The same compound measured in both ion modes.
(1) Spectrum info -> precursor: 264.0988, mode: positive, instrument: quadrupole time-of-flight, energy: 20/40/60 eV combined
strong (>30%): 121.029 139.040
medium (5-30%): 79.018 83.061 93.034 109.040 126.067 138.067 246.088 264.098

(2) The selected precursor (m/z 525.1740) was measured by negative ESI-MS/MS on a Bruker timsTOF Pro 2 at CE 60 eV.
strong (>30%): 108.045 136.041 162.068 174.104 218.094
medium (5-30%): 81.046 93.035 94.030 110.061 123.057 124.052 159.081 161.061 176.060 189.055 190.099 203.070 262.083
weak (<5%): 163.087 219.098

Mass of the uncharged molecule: 263.0915 from 264.0988 as [M+H]+, 263.0906 from 525.1740 as [2M-H]-.
Candidate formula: C12H13N3O4
Product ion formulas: from the [2M-H]- precursor, 218.094 C11H12N3O2-, 190.099 C10H12N3O-, 174.104 C10H12N3-, 136.041 C7H6NO2-, 108.045 C6H6NO-
Inferred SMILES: Cc1oc(CNC(=O)c2ccnn2C)cc1C(=O)O
